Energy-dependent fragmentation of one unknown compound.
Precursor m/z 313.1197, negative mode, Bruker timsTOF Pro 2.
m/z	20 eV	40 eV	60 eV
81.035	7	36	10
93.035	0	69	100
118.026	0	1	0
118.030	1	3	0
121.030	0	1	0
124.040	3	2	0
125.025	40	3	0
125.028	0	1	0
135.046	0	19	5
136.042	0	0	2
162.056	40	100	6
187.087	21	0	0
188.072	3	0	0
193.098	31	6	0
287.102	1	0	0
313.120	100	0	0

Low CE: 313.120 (C17H17N2O4-) most intense. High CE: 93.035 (C6H5O-) most intense.
{"adduct": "[M-H]-", "formula": "C17H18N2O4", "smiles": "c1(O)ccccc1C(=O)N1CCN(C(=O)c2occc2C)CC1"}
